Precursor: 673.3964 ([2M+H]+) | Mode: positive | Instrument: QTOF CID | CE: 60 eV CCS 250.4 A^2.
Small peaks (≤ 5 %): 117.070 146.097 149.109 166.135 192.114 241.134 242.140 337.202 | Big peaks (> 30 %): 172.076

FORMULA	C20H24N4O
RDBE	11
SMILES	Cc1cc(C)c2cc(C(=O)N3CCCC3c3cn(C)nc3C)[nH]c2c1
